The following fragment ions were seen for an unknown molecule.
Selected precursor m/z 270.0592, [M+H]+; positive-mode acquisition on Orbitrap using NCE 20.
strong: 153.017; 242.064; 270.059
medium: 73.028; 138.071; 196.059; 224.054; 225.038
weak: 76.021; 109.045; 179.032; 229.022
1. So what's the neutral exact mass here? 269.0522
2. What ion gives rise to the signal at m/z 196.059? C10H11FNS+
3. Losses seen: CO (carbon monoxide) to 242.064
4. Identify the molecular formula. C12H12FNO3S
5. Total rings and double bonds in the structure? 7
6. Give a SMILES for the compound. O=C(O)C1CSC(Cc2ccc(F)cc2)C(=O)N1
